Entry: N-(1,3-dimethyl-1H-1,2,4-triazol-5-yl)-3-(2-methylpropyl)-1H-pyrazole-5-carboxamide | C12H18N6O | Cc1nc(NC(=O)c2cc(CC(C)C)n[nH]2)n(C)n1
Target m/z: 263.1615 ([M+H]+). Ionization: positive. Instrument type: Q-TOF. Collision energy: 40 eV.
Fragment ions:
Abundant, > 30 %:
151.0870 [C8H11N2O+]
Less abundant, 5–30 %:
113.0829 [C4H9N4+] 108.0322
Low abundance, ≤ 5 %:
139.0619 [C5H7N4O+] 245.1516 [C12H17N6+] 80.0374 [C4H4N2+] 109.0397 [C5H5N2O+]
